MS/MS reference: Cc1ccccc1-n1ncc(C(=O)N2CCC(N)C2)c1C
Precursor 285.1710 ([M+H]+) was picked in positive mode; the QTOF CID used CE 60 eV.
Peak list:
- mz 77.0394 intensity 27
- mz 91.0552 intensity 100
- mz 103.0553 intensity 49
- mz 115.0552 intensity 22
- mz 117.0582 intensity 14
- mz 129.0585 intensity 16
- mz 130.0661 intensity 59
- mz 132.0818 intensity 18
- mz 143.0742 intensity 32
- mz 144.0820 intensity 39
- mz 155.0618 intensity 72
- mz 156.0688 intensity 44
- mz 169.0770 intensity 19
- mz 170.0851 intensity 17
- mz 184.0644 intensity 28
- mz 197.0725 intensity 17
- mz 198.0794 intensity 17
- mz 199.0876 intensity 48
Ion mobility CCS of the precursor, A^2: 170.0
